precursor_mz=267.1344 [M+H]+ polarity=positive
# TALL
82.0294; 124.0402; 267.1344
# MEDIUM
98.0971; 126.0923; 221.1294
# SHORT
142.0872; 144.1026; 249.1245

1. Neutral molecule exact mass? 266.1267
2. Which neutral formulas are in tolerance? C13H18N2O4 (+1.8 ppm), C10H19FN2O5 (-2.5 ppm), C11H20F2N2OS (+2.6 ppm), C12H23ClO4 (-5.1 ppm), C13H18F4O (-8.5 ppm); 16 CHNOPSFCl formulas within 10 ppm
3. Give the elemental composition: C13H18N2O4
4. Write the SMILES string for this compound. Cc1noc(C)c1C(=O)N1CC(C)C(C)(C(=O)O)C1
5. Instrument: Bruker timsTOF Pro 2
6. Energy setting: stepped 20/40/60 eV
7. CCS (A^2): 158.3
